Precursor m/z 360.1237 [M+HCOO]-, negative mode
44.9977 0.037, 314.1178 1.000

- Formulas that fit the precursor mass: C13H21N3O4S (+0.7 ppm), C11H23FNO6P (+2.5 ppm), C16H17F4NO (+2.8 ppm), C16H20F3NS (-4.3 ppm); 22 CHNOPSFCl formulas within 5 ppm
- What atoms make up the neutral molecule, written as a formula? C13H21N3O4S
- Which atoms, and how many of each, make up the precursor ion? C14H22N3O6S-
- Which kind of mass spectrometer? Orbitrap ID-X
- Which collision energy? 20% (normalized)
